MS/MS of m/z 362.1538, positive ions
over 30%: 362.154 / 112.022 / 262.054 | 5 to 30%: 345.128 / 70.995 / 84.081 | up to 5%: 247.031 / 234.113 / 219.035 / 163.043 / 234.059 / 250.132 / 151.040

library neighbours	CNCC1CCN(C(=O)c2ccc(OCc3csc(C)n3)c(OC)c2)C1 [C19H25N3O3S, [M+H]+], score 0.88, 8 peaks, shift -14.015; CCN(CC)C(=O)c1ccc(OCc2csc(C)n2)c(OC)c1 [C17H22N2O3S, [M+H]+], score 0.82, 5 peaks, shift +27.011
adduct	[M+H]+
neutral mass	361.1460
candidate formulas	C26H19NO (-0.4 ppm), C18H23N3O3S (+1.4 ppm), C23H20FNO2 (-3.6 ppm); 78 CHNOPSFCl formulas within 10 ppm
formula	C18H23N3O3S
smiles	C1CCN(C(=O)c2ccc(OCc3csc(C)n3)c(OC)c2)C1CN
name	1-(1-{3-methoxy-4-[(2-methyl-1,3-thiazol-4-yl)methoxy]benzoyl}pyrrolidin-2-yl)methanamine
instrument	Bruker timsTOF Pro 2
collision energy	20/40/60 eV combined
ccs	199.7
